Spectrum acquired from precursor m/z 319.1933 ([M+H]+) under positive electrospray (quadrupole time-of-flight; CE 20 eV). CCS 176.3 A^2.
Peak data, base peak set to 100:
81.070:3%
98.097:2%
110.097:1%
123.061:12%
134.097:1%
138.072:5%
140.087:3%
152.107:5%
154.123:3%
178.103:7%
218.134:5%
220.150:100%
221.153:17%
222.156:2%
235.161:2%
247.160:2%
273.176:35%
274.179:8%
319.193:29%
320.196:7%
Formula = C17H23FN4O
Groups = alcohol; secondary amine; benzene ring; aryl fluoride
Smiles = C1(n2cc(CO)nn2)CCCCC1NCCc1ccccc1F
